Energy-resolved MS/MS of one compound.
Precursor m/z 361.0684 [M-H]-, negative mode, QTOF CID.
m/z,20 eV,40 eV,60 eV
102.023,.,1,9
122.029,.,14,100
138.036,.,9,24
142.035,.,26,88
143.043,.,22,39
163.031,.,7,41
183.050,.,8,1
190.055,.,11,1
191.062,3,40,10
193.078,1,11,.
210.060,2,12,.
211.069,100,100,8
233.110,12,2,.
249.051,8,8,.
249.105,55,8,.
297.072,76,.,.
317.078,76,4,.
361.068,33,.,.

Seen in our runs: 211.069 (C10H9F2N2O-) tops the low-energy scan, 122.029 (C3H8NO2S-) tops the high-energy scan.
Annotate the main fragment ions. 317.078 C13H15F2N2O3S-; 297.072 C13H14FN2O3S-; 211.069 C10H9F2N2O-; 193.078 C10H10FN2O-; 191.062 C10H8FN2O-; 143.043 C6H5F2N2-; 138.036 C7H5FNO-; 122.029 C3H8NO2S-. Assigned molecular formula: C14H16F2N2O5S. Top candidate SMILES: CCCS(=O)(=O)Nc1cc(NC(=O)C2(C(=O)O)CC2)c(F)cc1F.
